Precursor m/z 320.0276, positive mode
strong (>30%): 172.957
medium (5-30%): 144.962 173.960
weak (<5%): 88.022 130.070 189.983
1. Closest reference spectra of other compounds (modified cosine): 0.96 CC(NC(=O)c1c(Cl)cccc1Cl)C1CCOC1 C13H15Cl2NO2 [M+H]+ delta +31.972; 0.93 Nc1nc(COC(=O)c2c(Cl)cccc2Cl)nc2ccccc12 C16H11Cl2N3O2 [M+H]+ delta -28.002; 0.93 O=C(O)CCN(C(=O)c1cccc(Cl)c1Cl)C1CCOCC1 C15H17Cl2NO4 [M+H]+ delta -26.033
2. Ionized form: [M+H]+
3. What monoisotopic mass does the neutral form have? 319.0201
4. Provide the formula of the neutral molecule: C13H15Cl2NO2S
5. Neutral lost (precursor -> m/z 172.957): C6H13NOS
6. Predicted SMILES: CC1CCN(C(=O)c2ccc(Cl)cc2Cl)CCS1=O
7. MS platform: Bruker timsTOF Pro 2
8. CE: 40 eV
9. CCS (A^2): 164.4
